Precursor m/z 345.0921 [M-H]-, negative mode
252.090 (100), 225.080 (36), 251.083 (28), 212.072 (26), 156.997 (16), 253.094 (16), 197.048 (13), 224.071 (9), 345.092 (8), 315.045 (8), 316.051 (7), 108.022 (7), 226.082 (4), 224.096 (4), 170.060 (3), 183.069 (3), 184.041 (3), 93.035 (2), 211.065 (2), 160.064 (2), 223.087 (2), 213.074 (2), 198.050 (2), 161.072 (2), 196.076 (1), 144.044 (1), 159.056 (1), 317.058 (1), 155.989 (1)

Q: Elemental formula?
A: C17H18N2O4S
Q: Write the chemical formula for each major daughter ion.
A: 316.051 C15H12N2O4S-, 315.045 C15H11N2O4S-, 156.997 C6H5O3S-
Q: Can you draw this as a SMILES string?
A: CCOc1ccc(S(=O)(=O)Nc2ccc3c(c2)CCC(=O)N3)cc1
Q: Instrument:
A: Bruker timsTOF Pro 2
Q: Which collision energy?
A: 40 eV
Q: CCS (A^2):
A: 187.1
